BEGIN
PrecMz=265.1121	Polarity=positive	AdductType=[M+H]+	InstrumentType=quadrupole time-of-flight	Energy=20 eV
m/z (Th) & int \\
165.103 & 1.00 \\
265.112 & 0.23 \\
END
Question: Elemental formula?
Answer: C12H16N4OS
Question: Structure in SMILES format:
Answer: CCn1nc(C(C)C)cc1C(=O)Nc1nccs1
